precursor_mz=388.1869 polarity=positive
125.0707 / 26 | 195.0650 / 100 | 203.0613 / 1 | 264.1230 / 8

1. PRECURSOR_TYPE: [M+H]+
2. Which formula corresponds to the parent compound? C20H25N3O5
3. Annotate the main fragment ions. 264.1230 C14H18NO4+, 195.0650 C10H11O4+, 125.0707 C6H9N2O+
4. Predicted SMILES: n1c(OC2CCN(C(=O)c3ccc(OC)c(OC)c3OC)C2)cc(C)nc1C
5. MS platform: Orbitrap ID-X
6. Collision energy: NCE 30%
